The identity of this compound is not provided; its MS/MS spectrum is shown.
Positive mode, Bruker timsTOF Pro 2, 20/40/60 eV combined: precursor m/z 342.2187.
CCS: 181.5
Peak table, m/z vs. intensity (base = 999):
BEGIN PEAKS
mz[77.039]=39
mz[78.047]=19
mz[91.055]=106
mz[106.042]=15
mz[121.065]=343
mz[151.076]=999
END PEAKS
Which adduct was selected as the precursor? [M+H]+. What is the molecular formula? C20H27N3O2. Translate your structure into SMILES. COc1ccc(CNC2CCN(Cc3ccncc3)CC2)c(OC)c1.
